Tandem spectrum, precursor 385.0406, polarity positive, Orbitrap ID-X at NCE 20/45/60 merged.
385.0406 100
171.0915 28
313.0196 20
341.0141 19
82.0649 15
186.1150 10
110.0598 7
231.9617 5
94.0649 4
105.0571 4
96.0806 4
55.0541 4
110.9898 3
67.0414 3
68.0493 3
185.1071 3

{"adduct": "[M+H]+", "formula": "C15H17IN2O2", "smiles": "O=C1C(N2CCOCC2)=CCCN1c1ccc(I)cc1"}
